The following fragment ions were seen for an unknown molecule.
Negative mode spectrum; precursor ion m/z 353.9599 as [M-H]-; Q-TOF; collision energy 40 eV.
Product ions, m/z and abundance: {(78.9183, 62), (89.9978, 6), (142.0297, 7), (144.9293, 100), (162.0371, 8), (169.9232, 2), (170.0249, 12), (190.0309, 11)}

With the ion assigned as [M-H]-, the free molecule has mass 353.9599 + 1.0073 = 354.9672.
The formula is C11H9BrF3NO4 (+1.3 ppm, RDBE 6).
Peak-by-peak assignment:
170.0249 C10H4NO2-, loss of CH4BrF3O2
162.0371 C6H6F2NO2-, loss of C5H2BrFO2
144.9293 C4H2BrO-, loss of C7H6F3NO3
89.9978 C5NO-, loss of C6H8BrF3O3
78.9183 Br-, loss of C11H8F3NO4; bromide
Substructure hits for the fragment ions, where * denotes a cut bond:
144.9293 *c1occc1Br
Formula C11H9BrF3NO4 - structure FC(F)(F)C1CN(C(=O)c2occc2Br)CC1C(=O)O.
